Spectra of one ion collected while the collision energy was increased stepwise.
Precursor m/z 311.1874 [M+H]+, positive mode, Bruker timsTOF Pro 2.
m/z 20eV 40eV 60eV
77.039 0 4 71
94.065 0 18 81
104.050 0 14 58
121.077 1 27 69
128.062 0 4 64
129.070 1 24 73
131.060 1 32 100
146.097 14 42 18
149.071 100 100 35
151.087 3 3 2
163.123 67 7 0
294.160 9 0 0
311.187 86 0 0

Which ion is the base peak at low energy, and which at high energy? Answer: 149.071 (C8H9N2O+) and 131.060 (C8H7N2+), respectively.
fragments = 163.123 C10H15N2+, 149.071 C8H9N2O+, 146.097 C10H12N+, 131.060 C8H7N2+, 129.070 C10H9+, 128.062 C10H8+, 121.077 C7H9N2+, 104.050 C7H6N+
formula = C18H22N4O
smiles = c1ccc(C2CN(C(=O)c3cncnc3C(C)C)CC2N)cc1
